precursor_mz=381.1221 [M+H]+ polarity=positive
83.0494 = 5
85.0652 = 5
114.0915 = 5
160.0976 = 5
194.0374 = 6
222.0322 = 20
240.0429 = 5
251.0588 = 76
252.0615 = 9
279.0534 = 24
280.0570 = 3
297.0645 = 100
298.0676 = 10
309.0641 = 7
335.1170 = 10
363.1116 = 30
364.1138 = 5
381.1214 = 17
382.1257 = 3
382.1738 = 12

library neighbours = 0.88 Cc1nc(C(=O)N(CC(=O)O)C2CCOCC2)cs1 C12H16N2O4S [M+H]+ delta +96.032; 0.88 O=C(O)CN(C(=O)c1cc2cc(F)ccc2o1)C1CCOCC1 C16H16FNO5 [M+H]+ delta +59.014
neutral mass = 380.1139
candidate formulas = C9H23ClF2N8S2 (+1.2 ppm), C13H18F2N4O7 (+1.2 ppm), C15H28Cl2F2O2S (-1.8 ppm), C18H21ClN2O5 (+2.4 ppm); 146 CHNOPSFCl formulas within 10 ppm
formula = C18H21ClN2O5
fragments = 363.1116 C18H20ClN2O4+; 297.0645 C13H14ClN2O4+; 279.0534 C13H12ClN2O3+; 251.0588 C12H12ClN2O2+; 222.0322 C11H9ClNO2+
neutral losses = H2O (water) to 363.1116
rdbe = 9
groups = carboxylic acid; amide; lactam; benzene ring; aryl chloride
smiles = C(C(=O)O)N(C(=O)C1CCN(c2ccc(Cl)cc2)C1=O)C1CCOCC1
instrument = Bruker timsTOF Pro 2
collision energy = 20 eV
ccs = 191.2
